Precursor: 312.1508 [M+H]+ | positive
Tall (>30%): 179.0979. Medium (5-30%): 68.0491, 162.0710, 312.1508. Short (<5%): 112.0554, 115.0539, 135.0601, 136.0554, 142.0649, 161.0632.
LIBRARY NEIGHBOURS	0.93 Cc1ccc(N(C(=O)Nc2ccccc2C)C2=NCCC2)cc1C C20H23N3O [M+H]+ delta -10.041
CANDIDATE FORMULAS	C18H18FN3O (+0.4 ppm), C10H20ClF2N7 (-0.5 ppm), C9H21N5O7 (-1.8 ppm); 14 CHNOPSFCl formulas within 5 ppm
FORMULA	C18H18FN3O
SMILES	Cc1cccc(NC(=O)N(C2=NCCC2)c2cccc(F)c2)c1
INSTRUMENT	Orbitrap ID-X
COLLISION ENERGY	stepped or merged NCE 20/30/60
